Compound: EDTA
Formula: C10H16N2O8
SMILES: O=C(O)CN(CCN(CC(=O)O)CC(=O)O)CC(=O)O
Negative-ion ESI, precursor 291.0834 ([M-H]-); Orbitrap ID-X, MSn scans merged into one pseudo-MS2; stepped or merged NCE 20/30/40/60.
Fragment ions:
dominant (> 30 %): 159.113 [C7H15N2O2-], 273.072 [C10H13N2O7-], 291.082 [C10H15N2O8-] | intermediate (5–30 %): 88.040 [C3H6NO2-], 116.995, 157.098 [C7H13N2O2-]
